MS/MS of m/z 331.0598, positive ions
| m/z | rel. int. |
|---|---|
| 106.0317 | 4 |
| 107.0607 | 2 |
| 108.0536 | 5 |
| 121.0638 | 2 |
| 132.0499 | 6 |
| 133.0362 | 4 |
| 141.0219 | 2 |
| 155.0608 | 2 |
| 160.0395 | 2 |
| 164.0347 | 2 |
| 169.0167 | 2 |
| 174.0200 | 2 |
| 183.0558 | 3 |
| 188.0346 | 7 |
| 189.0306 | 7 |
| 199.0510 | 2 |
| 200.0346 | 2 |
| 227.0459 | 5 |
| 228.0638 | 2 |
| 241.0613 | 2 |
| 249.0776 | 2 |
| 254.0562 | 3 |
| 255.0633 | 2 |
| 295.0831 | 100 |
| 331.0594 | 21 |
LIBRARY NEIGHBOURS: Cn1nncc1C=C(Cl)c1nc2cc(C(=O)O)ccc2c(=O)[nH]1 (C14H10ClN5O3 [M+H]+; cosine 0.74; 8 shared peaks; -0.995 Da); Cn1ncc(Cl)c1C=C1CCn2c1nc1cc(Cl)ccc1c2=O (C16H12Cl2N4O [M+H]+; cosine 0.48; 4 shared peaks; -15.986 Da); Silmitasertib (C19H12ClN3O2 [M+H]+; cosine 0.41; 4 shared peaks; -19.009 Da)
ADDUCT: [M+H]+
FORMULA: C15H11ClN4O3
NEUTRAL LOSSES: ClH (hydrogen chloride) to 295.0831
NAME: 2-[1-chloro-2-(1-methyl-1H-imidazol-4-yl)ethenyl]-4-oxo-3,4-dihydroquinazoline-7-carboxylic acid
SMILES: Cn1cnc(C=C(Cl)c2nc3cc(C(=O)O)ccc3c(=O)[nH]2)c1
INSTRUMENT: Bruker timsTOF Pro 2
COLLISION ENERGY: stepped 20/40/60 eV
CCS: 178.2
